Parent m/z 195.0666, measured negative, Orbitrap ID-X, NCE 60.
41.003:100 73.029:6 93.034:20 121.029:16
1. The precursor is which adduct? [M+HCOO]-
2. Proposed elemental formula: C9H10O2
3. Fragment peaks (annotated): 121.029 C7H5O2-; 93.034 C6H5O-
4. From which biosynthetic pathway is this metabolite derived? Shikimates and Phenylpropanoids > Phenylpropanoids (C6-C3) > Cinnamic acids and derivatives
5. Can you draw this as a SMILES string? C=CCc1ccc(O)c(O)c1
6. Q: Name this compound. 4-Allylpyrocatechol
